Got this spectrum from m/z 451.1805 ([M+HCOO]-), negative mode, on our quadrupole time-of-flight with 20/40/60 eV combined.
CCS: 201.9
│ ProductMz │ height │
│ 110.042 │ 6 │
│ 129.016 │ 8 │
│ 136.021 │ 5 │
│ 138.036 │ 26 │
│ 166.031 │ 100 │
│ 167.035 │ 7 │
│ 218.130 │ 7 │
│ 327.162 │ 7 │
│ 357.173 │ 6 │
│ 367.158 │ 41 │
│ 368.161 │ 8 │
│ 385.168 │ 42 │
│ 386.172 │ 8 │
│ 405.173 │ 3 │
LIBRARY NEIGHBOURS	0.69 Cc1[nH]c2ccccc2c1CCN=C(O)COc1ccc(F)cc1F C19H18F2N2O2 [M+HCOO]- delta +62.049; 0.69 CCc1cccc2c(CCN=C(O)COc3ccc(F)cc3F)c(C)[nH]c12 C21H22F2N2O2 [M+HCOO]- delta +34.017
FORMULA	C20H24F2N4O3
FRAGMENTS	385.168 C20H22FN4O3-, 367.158 C20H20FN4O2-, 357.173 C19H22FN4O2-, 327.162 C18H20FN4O-, 218.130 C12H16N3O-, 166.031 C8H5FNO2-, 138.036 C7H5FNO-, 129.016 C6H3F2O-
SMILES	CC(C)NC(=O)c1cnn2c1CC(CNC(=O)COc1ccc(F)cc1F)CC2
